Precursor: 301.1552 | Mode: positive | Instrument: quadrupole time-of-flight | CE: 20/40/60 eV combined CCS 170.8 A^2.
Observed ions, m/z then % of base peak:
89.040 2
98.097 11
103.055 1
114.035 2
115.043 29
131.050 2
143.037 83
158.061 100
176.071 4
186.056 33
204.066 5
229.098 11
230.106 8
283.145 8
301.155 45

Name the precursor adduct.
[M+H]+
What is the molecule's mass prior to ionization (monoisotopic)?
300.1474
From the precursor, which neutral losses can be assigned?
H2O (water) to 283.145
Give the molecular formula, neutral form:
C17H20N2O3
Present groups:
amide; methoxy; benzene ring; pyridine; morpholine
Best-matching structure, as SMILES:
COc1nc(C(=O)N2CCOC(C)(C)C2)cc2ccccc12
Which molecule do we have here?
3-(2,2-dimethylmorpholine-4-carbonyl)-1-methoxyisoquinoline
